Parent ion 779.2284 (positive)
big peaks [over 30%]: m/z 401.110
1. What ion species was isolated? [2M+Na]+
2. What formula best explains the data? C19H17F3N2O3
3. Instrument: Bruker timsTOF Pro 2
4. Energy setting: 40 eV
5. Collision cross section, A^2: 266.1
